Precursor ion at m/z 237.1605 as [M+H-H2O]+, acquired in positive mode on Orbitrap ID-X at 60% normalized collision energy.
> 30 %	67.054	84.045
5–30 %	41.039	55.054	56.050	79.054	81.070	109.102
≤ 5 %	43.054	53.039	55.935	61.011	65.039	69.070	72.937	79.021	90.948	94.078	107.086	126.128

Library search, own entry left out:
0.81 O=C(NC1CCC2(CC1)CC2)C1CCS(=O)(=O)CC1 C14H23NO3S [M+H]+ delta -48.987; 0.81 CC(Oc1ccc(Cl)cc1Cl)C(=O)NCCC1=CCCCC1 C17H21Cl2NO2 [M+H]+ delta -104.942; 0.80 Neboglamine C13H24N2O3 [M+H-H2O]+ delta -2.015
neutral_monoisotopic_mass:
254.1630
Give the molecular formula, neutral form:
C13H22N2O3
Proposed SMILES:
CC1CCCC(O)(CNC(=O)C2CCC(=O)N2)C1
